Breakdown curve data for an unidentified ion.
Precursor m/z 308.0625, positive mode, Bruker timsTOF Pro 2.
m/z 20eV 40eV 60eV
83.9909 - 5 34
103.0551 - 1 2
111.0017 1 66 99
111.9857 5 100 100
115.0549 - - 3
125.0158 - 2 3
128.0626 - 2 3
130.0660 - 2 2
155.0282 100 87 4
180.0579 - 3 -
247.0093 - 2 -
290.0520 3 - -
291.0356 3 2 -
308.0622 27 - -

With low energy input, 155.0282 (C6H7N2OS+) is the prominent product ion; with high energy input, 111.9857 (C4H2NOS+) is.
- Which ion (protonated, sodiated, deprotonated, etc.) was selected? [M+H]+
- What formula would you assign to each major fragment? 155.0282 C6H7N2OS+; 111.9857 C4H2NOS+; 111.0017 C4H3N2S+; 83.9909 C3H2NS+
- What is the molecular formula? C14H14ClN3OS
- SMILES: C1(c2cccc(Cl)c2)CNCCN1C(=O)c1cscn1
- Compound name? 2-(3-chlorophenyl)-1-(1,3-thiazole-4-carbonyl)piperazine
